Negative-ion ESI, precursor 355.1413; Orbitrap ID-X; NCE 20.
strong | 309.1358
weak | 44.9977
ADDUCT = [M+HCOO]-
NEUTRAL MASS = 310.1430
PRECURSOR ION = C18H19N4O4-
FRAGMENTS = 309.1358 C17H17N4O2-
NEUTRAL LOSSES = CH2O2 (formic acid from the adduct) to 309.1358
FORMULA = C17H18N4O2
RDBE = 11
GROUPS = amide, benzene ring, indole, pyrazole
SMILES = O=C(Nc1cnn(CC2CCCO2)c1)c1ccc2[nH]ccc2c1
